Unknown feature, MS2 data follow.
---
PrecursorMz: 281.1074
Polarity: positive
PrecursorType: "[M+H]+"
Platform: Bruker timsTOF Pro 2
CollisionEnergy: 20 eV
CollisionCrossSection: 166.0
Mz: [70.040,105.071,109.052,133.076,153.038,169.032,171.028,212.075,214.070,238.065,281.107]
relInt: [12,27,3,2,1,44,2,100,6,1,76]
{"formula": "C12H16N4O2S", "smiles": "Cc1ccc(S(=O)(=O)NCCn2cncn2)cc1C"}
